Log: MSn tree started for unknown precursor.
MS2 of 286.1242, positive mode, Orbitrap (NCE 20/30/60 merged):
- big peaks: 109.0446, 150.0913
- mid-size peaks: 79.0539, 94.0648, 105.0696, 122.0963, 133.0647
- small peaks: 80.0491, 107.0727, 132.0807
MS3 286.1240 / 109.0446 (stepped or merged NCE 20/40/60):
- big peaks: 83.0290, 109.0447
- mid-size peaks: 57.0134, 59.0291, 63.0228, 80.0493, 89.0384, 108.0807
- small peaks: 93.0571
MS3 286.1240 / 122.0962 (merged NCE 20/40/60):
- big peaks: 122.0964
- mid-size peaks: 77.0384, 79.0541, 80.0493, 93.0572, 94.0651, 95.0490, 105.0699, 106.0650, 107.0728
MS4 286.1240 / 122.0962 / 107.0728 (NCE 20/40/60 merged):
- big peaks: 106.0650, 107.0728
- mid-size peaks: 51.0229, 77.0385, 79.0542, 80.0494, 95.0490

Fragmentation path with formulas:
C17H17FNO2+, minus C10H11NO2 gives C7H6F+
C17H17FNO2+, minus C9H5FO2 gives C8H12N+, minus CH3 gives C7H9N+
Adduct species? [M+H-H2O]+
Proposed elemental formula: C17H18FNO3
Write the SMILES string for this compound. O=C(Cc1ccc(F)cc1)NCC(O)(c1ccco1)C1CC1
